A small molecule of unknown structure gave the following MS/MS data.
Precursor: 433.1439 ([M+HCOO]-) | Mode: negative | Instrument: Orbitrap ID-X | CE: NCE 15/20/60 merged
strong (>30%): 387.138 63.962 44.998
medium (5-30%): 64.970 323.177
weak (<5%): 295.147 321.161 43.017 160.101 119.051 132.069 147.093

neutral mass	388.1457
precursor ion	C21H25N2O6S-
fragments	387.138 C20H23N2O4S-; 323.177 C20H23N2O2-; 321.161 C20H21N2O2-; 295.147 C18H19N2O2-; 64.970 HO2S-; 63.962 O2S-
neutral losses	CH2O2 (formic acid from the adduct) to 387.138
formula	C20H24N2O4S
rdbe	10
groups	amide, methoxy, aniline nitrogen, sulfonamide, benzene ring
smiles	COc1ccc(CCC(=O)Nc2ccc(N3CCCCS3(=O)=O)cc2)cc1
